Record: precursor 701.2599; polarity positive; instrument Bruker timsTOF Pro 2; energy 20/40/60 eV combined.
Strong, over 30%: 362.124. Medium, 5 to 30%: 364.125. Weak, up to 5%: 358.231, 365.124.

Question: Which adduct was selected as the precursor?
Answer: [2M+Na]+
Question: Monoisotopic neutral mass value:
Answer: 339.1350
Question: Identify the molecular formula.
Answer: C16H22ClN3O3
Question: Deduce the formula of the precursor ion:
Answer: C32H44Cl2N6NaO6+
